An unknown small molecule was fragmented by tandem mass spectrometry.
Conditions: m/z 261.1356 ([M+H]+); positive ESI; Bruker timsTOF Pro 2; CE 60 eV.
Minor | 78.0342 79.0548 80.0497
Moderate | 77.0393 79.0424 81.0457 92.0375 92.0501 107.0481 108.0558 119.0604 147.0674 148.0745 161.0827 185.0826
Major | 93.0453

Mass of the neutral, [M+H]+ basis: 261.1356 - 1.0073 = 260.1283 Da
Formula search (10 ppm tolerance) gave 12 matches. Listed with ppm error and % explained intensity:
C10H17FN4O3 -0.6 ppm, 80%
C11H21N2O3P -2.5 ppm, 92%
C13H16N4O2 +3.8 ppm, 100%
Going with C13H16N4O2 here - most fragments fit it, +3.8 ppm off, RDBE 8.
Diagnostic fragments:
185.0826 C10H9N4+, loss of C3H8O2
161.0827 C8H9N4+, loss of C5H8O2
119.0604 C7H7N2+, loss of C6H10N2O2
108.0558 C5H6N3+, loss of C8H11NO2
107.0481 C7H7O+, loss of C6H10N4O
93.0453 C5H5N2+, loss of C8H12N2O2
92.0375 C5H4N2+, loss of C8H13N2O2
Product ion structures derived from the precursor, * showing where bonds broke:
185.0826 *CCc1nnc(-c2ccc[nH]2)n1CC*
Structure: COC(=O)C1CCc2nnc(-c3ccc[nH]3)n2CC1 (C13H16N4O2).
WARNING: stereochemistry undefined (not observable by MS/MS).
